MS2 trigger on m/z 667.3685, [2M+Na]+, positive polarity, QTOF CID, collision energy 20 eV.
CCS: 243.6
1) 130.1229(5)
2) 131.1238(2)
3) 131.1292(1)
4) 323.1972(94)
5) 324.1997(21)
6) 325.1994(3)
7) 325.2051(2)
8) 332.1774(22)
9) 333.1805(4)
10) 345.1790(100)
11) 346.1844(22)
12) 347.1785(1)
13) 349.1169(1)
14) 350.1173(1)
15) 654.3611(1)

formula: C17H26N2O4
smiles: N(CCc1ccc(O)c(OC)c1)C(=O)N1CCC(C)OC(C)C1
